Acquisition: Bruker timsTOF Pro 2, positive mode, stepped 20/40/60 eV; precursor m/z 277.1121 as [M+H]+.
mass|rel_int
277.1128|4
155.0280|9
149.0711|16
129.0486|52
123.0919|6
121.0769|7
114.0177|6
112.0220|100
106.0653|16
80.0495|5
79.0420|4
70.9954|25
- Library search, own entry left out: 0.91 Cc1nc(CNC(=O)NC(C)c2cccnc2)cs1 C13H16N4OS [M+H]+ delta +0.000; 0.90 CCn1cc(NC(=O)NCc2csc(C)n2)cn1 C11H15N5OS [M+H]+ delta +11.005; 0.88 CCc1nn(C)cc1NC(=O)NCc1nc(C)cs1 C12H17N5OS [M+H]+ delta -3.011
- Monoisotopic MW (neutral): 276.1045
- Formulas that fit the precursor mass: C8H19F2N2O4P (-0.8 ppm), C13H16N4OS (+1.2 ppm), C14H17N2O2P (+7.5 ppm); 24 CHNOPSFCl formulas within 10 ppm
- Neutral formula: C13H16N4OS
- MS2 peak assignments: 155.0280 C6H7N2OS+, 149.0711 C8H9N2O+, 129.0486 C5H9N2S+, 112.0220 C5H6NS+, 106.0653 C7H8N+
- Give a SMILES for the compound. Cc1nc(CNC(=O)NC(C)c2ccncc2)cs1
